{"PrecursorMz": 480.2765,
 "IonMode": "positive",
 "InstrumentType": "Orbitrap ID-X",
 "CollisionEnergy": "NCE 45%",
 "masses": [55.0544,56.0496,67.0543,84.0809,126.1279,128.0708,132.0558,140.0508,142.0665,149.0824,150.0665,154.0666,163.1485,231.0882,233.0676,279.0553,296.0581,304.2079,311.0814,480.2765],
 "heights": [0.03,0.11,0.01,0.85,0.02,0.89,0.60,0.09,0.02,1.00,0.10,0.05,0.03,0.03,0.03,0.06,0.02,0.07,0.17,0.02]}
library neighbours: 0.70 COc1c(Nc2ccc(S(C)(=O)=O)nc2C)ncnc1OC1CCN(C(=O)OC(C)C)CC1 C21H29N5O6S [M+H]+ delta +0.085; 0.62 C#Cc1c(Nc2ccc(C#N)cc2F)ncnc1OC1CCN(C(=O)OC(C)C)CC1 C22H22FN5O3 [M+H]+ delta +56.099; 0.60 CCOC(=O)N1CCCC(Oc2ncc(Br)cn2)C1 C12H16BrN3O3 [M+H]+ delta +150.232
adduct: [M+H]+
formula: C27H34FN5O2
precursor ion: C27H35FN5O2+
fragments: 149.0824 C7H9N4+, 132.0558 C7H6N3+, 84.0809 C5H10N+
class: Lipids and lipid-like molecules > Steroids and steroid derivatives > Androstane steroids
smiles: CN1C(=O)C(F)=CC2(C)C3CCC4(C)C(C(=O)NCc5nc6ncccc6[nH]5)CCC4C3CCC12
